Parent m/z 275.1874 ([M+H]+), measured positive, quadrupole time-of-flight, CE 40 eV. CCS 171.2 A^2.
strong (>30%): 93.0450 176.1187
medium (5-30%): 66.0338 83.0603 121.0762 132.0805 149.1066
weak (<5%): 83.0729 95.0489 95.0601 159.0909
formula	C15H22N4O
smiles	O=C(NCC1CC1)C1(NCc2cncnc2)CCCC1
name	N-(cyclopropylmethyl)-1-{[(pyrimidin-5-yl)methyl]amino}cyclopentane-1-carboxamide
